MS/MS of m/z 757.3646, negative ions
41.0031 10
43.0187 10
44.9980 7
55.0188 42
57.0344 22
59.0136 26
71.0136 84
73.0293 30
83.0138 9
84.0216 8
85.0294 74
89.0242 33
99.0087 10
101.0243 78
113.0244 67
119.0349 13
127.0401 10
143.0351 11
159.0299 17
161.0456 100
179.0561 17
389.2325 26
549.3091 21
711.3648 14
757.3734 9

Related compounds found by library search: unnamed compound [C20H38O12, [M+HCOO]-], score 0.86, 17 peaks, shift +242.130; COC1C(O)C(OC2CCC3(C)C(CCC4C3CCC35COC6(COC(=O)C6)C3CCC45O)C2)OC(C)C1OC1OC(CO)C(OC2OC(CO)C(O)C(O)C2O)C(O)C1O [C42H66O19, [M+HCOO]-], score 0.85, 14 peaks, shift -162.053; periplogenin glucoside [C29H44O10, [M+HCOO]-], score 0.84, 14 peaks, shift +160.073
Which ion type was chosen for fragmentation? [M+HCOO]-
Give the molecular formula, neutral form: C36H56O14
Fragment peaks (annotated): 161.0456 C6H9O5-; 101.0243 C4H5O3-; 71.0136 C3H3O2-
State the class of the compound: Steroid lactones
Proposed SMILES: COC1C(O)C(C)OC(OC2C(CO)OC(OC3CC(O)C4(C)C(CCC5C4CCC4(C)C(C6=CC(=O)OC6)CCC54O)C3)C(O)C2O)C1O
MS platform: Orbitrap ID-X, MSn scans merged into one pseudo-MS2
Collision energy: NCE 20/30/40/60 merged
